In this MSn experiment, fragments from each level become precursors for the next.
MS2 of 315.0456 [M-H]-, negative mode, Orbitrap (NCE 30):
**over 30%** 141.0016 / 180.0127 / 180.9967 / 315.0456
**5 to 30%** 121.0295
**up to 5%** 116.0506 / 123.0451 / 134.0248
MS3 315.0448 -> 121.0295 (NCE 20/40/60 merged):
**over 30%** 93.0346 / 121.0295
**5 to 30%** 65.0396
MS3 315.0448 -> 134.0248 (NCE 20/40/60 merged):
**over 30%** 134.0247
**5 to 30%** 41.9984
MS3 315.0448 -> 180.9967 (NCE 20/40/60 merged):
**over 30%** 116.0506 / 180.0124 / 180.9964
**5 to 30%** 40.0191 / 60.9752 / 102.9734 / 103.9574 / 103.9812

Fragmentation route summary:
C15H11N2O4S- -(C8H6N2O2S)-> C7H5O2-
C15H11N2O4S- -(C8H7NO2S)-> C7H4NO2-
C15H11N2O4S- -(C7H6N2O)-> C8H5O3S-
Formula	C15H12N2O4S
Smiles	O=C1NN=C(CS(=O)(=O)c2ccccc2)Oc2ccccc21
Name	2-[(phenylsulfonyl)methyl]-1,3,4-benzoxadiazepin-5-ol
